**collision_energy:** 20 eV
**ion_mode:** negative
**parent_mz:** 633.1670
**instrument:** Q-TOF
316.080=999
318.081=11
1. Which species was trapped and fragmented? [2M-H]-
2. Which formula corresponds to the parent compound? C14H14F3NO4
3. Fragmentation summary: 316.080 C14H13F3NO4-
